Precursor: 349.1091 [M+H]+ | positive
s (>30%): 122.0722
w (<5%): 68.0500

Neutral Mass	348.1005
Formula	C14H16N6O3S
Groups	sulfonamide, pyridine
Smiles	CCc1noc2ncc(S(=O)(=O)NC3CCCn4ncnc43)cc12
Name	3-ethyl-N-{5H,6H,7H,8H-[1,2,4]triazolo[1,5-a]pyridin-8-yl}-[1,2]oxazolo[5,4-b]pyridine-5-sulfonamide
Instrument	Bruker timsTOF Pro 2
Collision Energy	40 eV
Ccs	183.9
